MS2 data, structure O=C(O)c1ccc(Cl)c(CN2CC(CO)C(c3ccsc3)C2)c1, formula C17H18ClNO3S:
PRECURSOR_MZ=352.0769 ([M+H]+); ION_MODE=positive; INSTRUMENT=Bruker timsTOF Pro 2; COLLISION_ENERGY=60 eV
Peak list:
| m/z | 相対強度 |
| :-: | :-: |
| 77.038 | 28 |
| 97.011 | 6 |
| 113.015 | 8 |
| 123.000 | 8 |
| 141.010 | 36 |
| 169.005 | 100 |
